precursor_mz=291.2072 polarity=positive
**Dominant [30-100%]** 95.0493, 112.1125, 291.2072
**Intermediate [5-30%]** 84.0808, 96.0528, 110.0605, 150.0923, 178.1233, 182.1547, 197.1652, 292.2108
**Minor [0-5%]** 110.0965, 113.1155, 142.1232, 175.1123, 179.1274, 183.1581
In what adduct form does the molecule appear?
[M+H-H2O]+
Computed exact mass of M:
308.2100
Proposed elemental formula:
C17H28N2O3
Assigned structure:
CCC1CN(C(=O)C(C)C)CCC1NCc1ccc(CO)o1
MS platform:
Bruker timsTOF Pro 2
Collision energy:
20 eV
CCS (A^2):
170.7
